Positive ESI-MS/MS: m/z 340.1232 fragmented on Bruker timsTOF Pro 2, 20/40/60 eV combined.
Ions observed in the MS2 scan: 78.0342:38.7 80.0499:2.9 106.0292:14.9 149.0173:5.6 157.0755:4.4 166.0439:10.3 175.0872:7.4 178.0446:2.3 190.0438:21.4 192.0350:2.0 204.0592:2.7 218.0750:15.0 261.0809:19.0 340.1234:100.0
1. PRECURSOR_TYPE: [M+H]+
2. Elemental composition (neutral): C17H17N5OS
3. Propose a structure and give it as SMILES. Cc1csc2ncnc(NC3CCN(C(=O)c4ccccn4)C3)c12
4. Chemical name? N-{5-methylthieno[2,3-d]pyrimidin-4-yl}-1-(pyridine-2-carbonyl)pyrrolidin-3-amine
